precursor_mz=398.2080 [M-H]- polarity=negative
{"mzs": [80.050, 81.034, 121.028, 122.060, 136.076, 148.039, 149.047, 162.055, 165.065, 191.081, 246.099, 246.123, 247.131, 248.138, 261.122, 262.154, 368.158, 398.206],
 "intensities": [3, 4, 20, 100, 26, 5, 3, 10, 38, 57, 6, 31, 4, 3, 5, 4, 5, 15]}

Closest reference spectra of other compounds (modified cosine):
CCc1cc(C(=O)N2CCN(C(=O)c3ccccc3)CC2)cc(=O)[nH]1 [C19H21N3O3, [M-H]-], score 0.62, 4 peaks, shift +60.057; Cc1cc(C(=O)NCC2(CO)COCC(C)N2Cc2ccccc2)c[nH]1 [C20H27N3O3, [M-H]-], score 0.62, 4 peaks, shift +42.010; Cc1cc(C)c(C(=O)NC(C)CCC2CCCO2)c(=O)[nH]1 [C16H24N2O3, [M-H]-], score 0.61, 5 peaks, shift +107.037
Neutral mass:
399.2158
Formulas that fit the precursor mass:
C18H33F3NO3P (+0.7 ppm), C22H29N3O4 (-1.3 ppm), C14H31ClFN7O3 (-2.0 ppm), C22H32ClF2NO (+3.1 ppm), C16H34ClN3O6 (+4.2 ppm); 31 CHNOPSFCl formulas within 5 ppm
What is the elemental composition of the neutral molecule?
C22H29N3O4
Functional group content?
amide, methoxy, tertiary amine, benzene ring, pyridine, piperidine
Report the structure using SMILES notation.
O=c1[nH]c(C)cc(C)c1C(=O)NC1CCN(Cc2ccc(OC)c(OC)c2)CC1
Known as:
EiM08-38956
Which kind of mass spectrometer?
Orbitrap ID-X
CE:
45% (normalized)
